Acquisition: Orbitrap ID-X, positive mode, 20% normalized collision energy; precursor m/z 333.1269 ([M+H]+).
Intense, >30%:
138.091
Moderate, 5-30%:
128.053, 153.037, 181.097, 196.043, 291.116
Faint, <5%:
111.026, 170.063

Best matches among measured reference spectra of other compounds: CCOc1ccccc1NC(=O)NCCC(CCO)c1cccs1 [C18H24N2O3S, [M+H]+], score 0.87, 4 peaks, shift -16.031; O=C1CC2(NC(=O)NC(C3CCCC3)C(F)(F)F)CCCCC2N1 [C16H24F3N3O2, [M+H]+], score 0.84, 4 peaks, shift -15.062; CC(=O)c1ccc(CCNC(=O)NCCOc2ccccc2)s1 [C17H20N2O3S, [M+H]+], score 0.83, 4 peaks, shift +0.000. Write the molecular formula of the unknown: C17H20N2O3S. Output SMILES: CCOc1ccc(NC(=O)NCCc2ccc(C(C)=O)s2)cc1.
